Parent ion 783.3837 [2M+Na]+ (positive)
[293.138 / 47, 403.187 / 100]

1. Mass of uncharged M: 380.1961
2. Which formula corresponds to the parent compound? C20H24N6O2
3. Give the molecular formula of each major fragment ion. 293.138 C15H18N4NaO+
4. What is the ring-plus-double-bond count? 12
5. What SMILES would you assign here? CN1CCN(C(=O)Cc2nn(C)c3ccccc23)CC1c1nc(C2CC2)no1
6. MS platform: Bruker timsTOF Pro 2
7. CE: stepped 20/40/60 eV
8. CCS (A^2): 268.9
